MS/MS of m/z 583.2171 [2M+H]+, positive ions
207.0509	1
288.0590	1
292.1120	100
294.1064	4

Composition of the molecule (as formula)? C14H17N3O2S. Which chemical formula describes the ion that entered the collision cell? C28H35N6O4S2+. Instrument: Bruker timsTOF Pro 2. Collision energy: 20 eV. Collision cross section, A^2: 226.0.
